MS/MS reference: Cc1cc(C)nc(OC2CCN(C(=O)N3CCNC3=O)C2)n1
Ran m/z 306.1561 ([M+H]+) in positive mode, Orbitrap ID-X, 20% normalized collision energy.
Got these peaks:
70.0650 24 C4H8N+
125.0708 46 C6H9N2O+
139.0865 3 C7H11N2O+
182.0925 100 C8H12N3O2+
220.1083 20 C11H14N3O2+
306.1560 29 C14H20N5O3+
